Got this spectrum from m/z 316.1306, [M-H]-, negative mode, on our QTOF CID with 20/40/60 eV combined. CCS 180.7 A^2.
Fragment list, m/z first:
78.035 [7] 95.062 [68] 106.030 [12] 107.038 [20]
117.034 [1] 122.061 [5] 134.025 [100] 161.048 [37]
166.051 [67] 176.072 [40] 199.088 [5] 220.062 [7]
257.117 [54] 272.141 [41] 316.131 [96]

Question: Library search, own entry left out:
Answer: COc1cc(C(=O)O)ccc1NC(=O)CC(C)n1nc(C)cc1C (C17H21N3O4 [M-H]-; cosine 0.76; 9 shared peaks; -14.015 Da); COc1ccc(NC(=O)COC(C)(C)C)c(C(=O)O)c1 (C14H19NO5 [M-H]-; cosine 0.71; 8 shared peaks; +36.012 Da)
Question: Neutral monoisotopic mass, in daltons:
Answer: 317.1376
Question: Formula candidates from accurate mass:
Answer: C16H19N3O4 (+1.0 ppm), C17H20FN3S (+5.3 ppm), C10H24ClN3O6 (+7.9 ppm), C9H24N3O7P (+8.5 ppm); 41 CHNOPSFCl formulas within 10 ppm
Question: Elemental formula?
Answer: C16H19N3O4
Question: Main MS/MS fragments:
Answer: 272.141 C15H18N3O2-; 176.072 C10H10NO2-; 166.051 C8H8NO3-; 134.025 C7H4NO2-; 95.062 C5H7N2-
Question: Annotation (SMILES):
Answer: COc1ccc(NC(=O)CCn2nc(C)cc2C)c(C(=O)O)c1
Question: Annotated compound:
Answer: 2-[3-(3,5-dimethyl-1H-pyrazol-1-yl)propanamido]-5-methoxybenzoic acid
